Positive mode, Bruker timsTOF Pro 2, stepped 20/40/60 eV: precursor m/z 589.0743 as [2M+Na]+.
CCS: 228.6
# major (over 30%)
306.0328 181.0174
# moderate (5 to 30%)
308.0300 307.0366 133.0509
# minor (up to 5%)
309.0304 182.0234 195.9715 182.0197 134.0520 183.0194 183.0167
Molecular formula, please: C13H14ClNO2S
